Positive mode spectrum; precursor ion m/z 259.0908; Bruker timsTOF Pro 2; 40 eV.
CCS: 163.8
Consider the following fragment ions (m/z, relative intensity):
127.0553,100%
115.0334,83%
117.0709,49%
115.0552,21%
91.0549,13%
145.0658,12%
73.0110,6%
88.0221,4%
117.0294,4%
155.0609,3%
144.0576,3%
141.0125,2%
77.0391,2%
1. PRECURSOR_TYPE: [M+H]+
2. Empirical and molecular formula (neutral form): C14H14N2OS
3. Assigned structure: Cc1csc(NC(=O)C2CC2c2ccccc2)n1
